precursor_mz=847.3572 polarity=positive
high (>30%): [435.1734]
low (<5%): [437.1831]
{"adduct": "[2M+Na]+", "formula": "C18H23F3N6O2", "precursor_ion": "C36H46F6N12NaO4+", "instrument": "Bruker timsTOF Pro 2", "collision_energy": "20/40/60 eV combined", "ccs": "280.1"}
